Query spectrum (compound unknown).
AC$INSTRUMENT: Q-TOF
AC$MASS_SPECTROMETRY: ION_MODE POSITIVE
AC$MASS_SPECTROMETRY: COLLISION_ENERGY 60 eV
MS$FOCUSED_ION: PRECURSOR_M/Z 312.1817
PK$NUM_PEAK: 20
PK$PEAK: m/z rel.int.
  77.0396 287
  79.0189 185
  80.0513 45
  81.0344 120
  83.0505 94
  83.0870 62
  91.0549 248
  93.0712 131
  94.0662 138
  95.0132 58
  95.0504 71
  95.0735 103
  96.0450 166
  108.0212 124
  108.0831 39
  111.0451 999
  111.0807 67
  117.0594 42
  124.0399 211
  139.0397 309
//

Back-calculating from [M+H]+, 312.1817 - 1.0073 yields a neutral mass of 311.1744 Da.
Neutral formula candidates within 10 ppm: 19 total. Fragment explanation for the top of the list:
C17H21N5O -0.6 ppm, 91%
C16H25NO5 +3.7 ppm, 100%
C14H22FN5O2 -4.3 ppm, 100%
C15H26N3O2P -5.9 ppm, 100%
C16H26ClN3O -6.5 ppm, 91%
Parsimony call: C16H25NO5 (+3.7 ppm, RDBE 5) beats C14H22FN5O2, which covers the fragments equally but needs more heteroatom kinds.
Taking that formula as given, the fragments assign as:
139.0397 C7H7O3+, loss of C9H19NO2
124.0399 C6H6NO2+, loss of C10H20O3
111.0451 C6H7O2+, loss of C10H19NO3
96.0450 C5H6NO+, loss of C11H20O4
94.0662 C6H8N+, loss of C10H18O5
91.0549 C7H7+, loss of C9H19NO5
79.0189 C5H3O+, loss of C11H23NO4
Substructure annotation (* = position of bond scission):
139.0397 *C(=O)c1ccc(COC)o1
124.0399 *Cc1ccc(C(=O)N*)o1
111.0451 *c1ccc(COC)o1
79.0189 *Cc1ccc(*)o1
The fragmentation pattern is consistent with CCOC1CC(CO)(NC(=O)c2ccc(COC)o2)C1(C)C, formula C16H25NO5.
